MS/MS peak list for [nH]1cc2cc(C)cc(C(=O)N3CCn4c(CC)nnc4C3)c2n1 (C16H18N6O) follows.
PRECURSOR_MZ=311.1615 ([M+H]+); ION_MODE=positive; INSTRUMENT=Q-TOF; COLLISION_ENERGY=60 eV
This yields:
m=77.039;h=42
m=104.050;h=100
m=110.072;h=3
m=124.088;h=2
m=131.061;h=38
m=153.114;h=4
m=159.056;h=32
CCS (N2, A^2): 177.4
